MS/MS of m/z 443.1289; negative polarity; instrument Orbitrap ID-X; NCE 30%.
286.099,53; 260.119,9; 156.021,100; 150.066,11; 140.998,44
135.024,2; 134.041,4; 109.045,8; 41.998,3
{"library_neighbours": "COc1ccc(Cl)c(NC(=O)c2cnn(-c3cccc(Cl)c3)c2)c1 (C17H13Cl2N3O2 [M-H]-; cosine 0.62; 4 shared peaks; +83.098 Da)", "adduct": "[M-H]-", "formula": "C22H22ClFN4O3", "smiles": "COc1ccc(Cl)cc1NC(=O)N1CCCC(c2nnc(Cc3ccc(F)cc3)o2)C1"}
